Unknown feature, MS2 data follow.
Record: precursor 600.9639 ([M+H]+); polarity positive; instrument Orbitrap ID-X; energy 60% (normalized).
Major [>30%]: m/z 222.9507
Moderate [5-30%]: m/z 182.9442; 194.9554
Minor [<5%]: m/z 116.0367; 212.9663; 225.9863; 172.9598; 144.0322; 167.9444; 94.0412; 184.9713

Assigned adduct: [M+H]+. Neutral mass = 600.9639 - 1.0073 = 599.9566 Da.
Elemental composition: C25H19Br2ClN4O2, +0.5 ppm, RDBE 17.
Consistent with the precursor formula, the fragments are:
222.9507 C8H4BrN2O+, loss of C17H16BrClN2O
194.9554 C7H4BrN2+, loss of C18H16BrClN2O2
182.9442 C7H4BrO+, loss of C18H16BrClN4O
116.0367 C7H4N2+, loss of C18H16Br2ClN2O2
Bond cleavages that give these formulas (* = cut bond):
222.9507 *C(=O)c1cnn2cc(Br)ccc12
194.9554 *c1cnn2cc(Br)ccc12
182.9442 *C(=O)c1ccc(Br)cc1
116.0367 *c1ccc2c(*)cnn2c1
Final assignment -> eIF4A3-IN-2, C25H19Br2ClN4O2, c1nn2cc(Br)ccc2c1C(=O)N1CCN(C(=O)c2ccc(Br)cc2)C(c2ccc(Cl)cc2)C1
